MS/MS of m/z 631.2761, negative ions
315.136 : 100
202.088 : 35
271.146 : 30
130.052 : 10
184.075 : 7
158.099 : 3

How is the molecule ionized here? [2M-H]-. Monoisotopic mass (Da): 316.1423. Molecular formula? C17H20N2O4. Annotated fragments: 315.136 C17H19N2O4-, 271.146 C16H19N2O2-, 184.075 C12H10NO-, 130.052 C5H8NO3-. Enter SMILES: O=C(O)C1COCCN1C(=O)CCCc1c[nH]c2ccccc12. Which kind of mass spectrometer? Bruker timsTOF Pro 2. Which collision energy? stepped 20/40/60 eV. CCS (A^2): 242.6.
